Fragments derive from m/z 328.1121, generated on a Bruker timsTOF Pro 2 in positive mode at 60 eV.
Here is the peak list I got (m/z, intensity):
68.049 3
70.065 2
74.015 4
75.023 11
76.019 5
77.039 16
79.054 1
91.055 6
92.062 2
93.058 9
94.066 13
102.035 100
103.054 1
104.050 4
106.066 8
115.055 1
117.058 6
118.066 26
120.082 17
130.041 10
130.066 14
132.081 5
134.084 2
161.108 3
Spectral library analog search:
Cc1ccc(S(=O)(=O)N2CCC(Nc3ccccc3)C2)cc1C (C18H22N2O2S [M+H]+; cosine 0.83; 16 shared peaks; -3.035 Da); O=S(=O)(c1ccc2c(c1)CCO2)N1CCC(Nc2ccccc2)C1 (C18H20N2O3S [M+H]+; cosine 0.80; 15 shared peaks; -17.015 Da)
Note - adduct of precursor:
[M+H]+
What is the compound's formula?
C17H17N3O2S
What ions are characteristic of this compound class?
77.039 = phenyl
Substructures:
aniline nitrogen, nitrile, sulfonamide, benzene ring, pyrrolidine
Give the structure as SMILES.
N#Cc1ccc(S(=O)(=O)N2CCC(Nc3ccccc3)C2)cc1
